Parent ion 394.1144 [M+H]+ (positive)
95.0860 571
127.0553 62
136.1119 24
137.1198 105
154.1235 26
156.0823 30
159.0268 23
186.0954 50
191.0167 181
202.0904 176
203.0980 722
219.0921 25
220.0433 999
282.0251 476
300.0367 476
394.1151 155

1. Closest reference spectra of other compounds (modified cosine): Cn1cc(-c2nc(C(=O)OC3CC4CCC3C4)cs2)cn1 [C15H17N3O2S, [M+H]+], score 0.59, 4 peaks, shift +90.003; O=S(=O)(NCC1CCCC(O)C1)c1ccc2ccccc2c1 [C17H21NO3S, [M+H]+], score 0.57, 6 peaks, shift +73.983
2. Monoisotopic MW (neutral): 393.1069
3. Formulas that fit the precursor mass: C19H23NO4S2 (+0.7 ppm), C22H14F3N3O (-4.5 ppm), C14H19Cl2F2N7 (+6.2 ppm); 150 CHNOPSFCl formulas within 10 ppm
4. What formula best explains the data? C19H23NO4S2
5. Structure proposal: O=S(=O)(c1ccc2ccccc2c1)N1CCS(=O)(=O)C2(CCCCC2)C1
6. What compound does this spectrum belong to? 4-(naphthalene-2-sulfonyl)-1lambda6-thia-4-azaspiro[5.5]undecane-1,1-dione
7. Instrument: Bruker timsTOF Pro 2
8. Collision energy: 20 eV
9. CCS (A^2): 185.9
